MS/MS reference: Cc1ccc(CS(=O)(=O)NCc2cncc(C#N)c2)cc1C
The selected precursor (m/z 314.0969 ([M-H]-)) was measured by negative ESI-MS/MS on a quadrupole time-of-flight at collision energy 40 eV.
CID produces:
Strong [above 30% of base peak]: 63.9620, 103.0312 | Medium [5-30%]: 103.0251
